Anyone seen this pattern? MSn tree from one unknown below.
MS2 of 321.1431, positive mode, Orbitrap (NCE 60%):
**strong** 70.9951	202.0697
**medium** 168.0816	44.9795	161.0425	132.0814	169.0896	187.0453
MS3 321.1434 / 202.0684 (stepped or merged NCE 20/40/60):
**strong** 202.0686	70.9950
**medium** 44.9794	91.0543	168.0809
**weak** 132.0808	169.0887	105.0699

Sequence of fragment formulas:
C17H22FN2OS+, minus C5H10FNO gives C12H12NS+
{"adduct": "[M+H]+", "formula": "C17H21FN2OS", "smiles": "c1ccc(CCc2nc(CN3CC(F)CC3CO)cs2)cc1"}
